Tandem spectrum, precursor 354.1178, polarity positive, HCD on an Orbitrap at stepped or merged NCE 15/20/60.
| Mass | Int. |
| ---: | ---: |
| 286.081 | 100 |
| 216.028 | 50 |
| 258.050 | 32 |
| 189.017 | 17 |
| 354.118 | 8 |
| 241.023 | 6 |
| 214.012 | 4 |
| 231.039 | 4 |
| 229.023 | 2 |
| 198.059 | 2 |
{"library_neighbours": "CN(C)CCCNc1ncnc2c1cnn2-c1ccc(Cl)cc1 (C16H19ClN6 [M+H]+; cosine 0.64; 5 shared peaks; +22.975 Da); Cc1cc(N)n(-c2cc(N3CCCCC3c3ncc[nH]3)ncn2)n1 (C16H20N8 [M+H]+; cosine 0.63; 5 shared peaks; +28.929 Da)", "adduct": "[M+H]+", "candidate_formulas": "C14H21F2NO5S (-0.9 ppm), C18H16FN5S (-1.5 ppm), C9H22ClF2N5O3S (+1.5 ppm), C15H14F3N5O2 (+1.6 ppm), C8H22F2N5O4PS (+2.0 ppm); 39 CHNOPSFCl formulas within 5 ppm", "formula": "C18H16FN5S", "precursor_ion": "C18H17FN5S+", "smiles": "Fc1ccc(-c2csc3ncnc(NCCCn4ccnc4)c23)cc1", "name": "5-(4-fluorophenyl)-N-[3-(1H-imidazol-1-yl)propyl]thieno[2,3-d]pyrimidin-4-amine"}
